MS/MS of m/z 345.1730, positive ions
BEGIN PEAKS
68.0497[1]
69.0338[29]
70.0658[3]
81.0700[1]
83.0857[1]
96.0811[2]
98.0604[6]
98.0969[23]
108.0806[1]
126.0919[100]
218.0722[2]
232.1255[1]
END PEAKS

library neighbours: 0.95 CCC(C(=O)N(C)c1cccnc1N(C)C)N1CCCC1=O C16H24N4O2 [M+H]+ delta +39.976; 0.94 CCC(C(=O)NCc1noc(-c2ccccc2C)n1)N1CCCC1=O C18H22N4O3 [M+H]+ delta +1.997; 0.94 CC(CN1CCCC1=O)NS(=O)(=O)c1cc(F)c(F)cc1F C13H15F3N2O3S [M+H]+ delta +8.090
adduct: [M+H]+
formula: C18H21FN4O2
name: N-[3-fluoro-4-(4-methyl-1H-pyrazol-1-yl)phenyl]-2-(2-oxopyrrolidin-1-yl)butanamide
smiles: C1CC(=O)N(C(CC)C(=O)Nc2ccc(-n3cc(C)cn3)c(F)c2)C1
instrument: Bruker timsTOF Pro 2
collision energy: 60 eV
ccs: 189.3
